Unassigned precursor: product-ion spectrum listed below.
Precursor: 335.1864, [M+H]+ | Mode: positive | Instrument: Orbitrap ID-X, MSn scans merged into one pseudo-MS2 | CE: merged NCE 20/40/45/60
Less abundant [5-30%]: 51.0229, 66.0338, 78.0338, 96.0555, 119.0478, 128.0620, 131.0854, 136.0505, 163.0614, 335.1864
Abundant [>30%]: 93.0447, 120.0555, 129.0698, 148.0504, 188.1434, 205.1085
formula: C20H22N4O
groups: amide; benzene ring; pyridine
smiles: CCCN(C(=O)c1ccc2nncn2c1)C1CCc2ccccc2C1
